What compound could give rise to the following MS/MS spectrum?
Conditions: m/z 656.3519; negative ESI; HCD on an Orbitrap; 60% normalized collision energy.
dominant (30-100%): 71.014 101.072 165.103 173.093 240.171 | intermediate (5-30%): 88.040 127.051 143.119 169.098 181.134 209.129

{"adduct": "[M+HCOO]-", "neutral_mass": "611.3530", "precursor_ion": "C30H50N5O11-", "formula": "C29H49N5O9", "rdbe": "8", "class": "Peptidomimetics / Depsipeptides", "groups": "lactone, lactam, alcohol, pyrrolidine", "name": "Destruxin Ed1", "smiles": "CCC(C)C1NC(=O)C2CCCN2C(=O)C(CC(O)CO)OC(=O)CCNC(=O)C(C)N(C)C(=O)C(C(C)C)N(C)C1=O"}
